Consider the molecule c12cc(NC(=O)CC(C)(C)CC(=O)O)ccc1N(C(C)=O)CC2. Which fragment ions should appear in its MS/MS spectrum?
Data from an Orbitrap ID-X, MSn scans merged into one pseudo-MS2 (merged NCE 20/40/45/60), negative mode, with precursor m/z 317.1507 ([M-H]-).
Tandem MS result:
97.0659	10	C6H9O-
131.0615	14	C8H7N2-
159.0564	15	C9H7N2O-
175.0875	100	C10H11N2O-
229.1345	23	C14H17N2O-
230.1424	36	C14H18N2O-
273.1607	86	C16H21N2O2-
317.1505	17	C17H21N2O4-
